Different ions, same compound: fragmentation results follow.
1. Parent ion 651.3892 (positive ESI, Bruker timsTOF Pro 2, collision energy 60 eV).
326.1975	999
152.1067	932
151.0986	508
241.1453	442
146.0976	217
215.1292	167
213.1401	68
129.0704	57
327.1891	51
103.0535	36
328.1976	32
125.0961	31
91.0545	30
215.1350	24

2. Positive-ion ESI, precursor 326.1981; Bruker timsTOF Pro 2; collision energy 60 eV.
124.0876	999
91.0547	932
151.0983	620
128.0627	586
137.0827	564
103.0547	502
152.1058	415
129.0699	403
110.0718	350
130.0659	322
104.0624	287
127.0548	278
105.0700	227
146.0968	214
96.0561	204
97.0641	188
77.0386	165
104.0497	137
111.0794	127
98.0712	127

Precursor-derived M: 325.1910 from 651.3892 as [2M+H]+, 325.1908 from 326.1981 as [M+H]+.
{"formula": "C18H23N5O", "fragments": "from the [M+H]+ precursor, 151.0983 C7H11N4+, 137.0827 C6H9N4+, 128.0627 C10H8+, 124.0876 C6H10N3+, 91.0547 C7H7+", "smiles": "CCc1nnc2n1CCN(C(C(=O)NC1CC1)c1ccccc1)C2"}
